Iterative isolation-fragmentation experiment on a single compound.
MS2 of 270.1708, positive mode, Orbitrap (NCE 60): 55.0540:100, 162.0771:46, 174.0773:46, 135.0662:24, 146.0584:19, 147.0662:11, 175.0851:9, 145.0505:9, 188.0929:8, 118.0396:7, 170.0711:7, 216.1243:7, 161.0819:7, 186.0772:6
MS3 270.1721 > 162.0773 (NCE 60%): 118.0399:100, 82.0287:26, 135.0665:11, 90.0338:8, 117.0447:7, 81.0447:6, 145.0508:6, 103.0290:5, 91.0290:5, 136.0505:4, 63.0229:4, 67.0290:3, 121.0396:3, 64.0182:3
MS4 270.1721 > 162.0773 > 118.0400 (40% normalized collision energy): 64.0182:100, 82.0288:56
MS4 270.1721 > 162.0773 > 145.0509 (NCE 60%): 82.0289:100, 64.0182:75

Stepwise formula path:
C15H20N5+ -(C8H12)-> C7H8N5+ -(CH4N2)-> C6H4N3+
C15H20N5+ -(C8H12)-> C7H8N5+ -(H3N)-> C7H5N4+
Adduct: [M+H]+
Q: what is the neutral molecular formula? C15H19N5
Structural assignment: Nc1ccc2c(N(CC3CC3)CC3CC3)ncnc2n1
